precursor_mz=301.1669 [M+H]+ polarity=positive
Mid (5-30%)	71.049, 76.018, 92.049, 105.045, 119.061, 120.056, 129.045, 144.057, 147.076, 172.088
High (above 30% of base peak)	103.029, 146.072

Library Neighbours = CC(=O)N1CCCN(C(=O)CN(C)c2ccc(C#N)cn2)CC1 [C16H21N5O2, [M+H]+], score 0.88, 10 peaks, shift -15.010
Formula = C16H20N4O2
Smiles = N#Cc1ccnc(N2CCN(C(=O)CC3CCCO3)CC2)c1
Name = 2-{4-[2-(oxolan-2-yl)acetyl]piperazin-1-yl}pyridine-4-carbonitrile
Instrument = Bruker timsTOF Pro 2
Collision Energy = 60 eV
Ccs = 176.9
